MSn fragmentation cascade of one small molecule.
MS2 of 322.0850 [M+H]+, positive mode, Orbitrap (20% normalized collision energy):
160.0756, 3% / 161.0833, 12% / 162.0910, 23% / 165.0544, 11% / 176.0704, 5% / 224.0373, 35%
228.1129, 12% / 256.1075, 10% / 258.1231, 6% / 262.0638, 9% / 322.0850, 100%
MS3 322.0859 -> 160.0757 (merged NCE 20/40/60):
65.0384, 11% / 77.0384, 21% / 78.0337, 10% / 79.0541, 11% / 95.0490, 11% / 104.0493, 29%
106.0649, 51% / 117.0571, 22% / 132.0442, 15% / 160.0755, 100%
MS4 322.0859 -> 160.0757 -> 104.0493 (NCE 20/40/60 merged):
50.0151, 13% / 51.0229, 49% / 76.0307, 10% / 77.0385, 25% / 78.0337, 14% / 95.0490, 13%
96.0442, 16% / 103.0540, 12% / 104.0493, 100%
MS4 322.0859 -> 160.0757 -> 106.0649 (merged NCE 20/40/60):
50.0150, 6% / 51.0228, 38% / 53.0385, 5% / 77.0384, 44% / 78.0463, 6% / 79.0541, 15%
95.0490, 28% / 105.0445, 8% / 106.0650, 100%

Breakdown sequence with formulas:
C14H16N3O4S+ -(C4H6N2O3S)-> C10H10NO+ -(C3H4O)-> C7H6N+
C14H16N3O4S+ -(C4H6N2O3S)-> C10H10NO+ -(C3H2O)-> C7H8N+
Candidate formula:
C14H15N3O4S
Assigned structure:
n1oc(C)cc1NS(=O)(=O)c1ccc(N2CCCC2=O)cc1
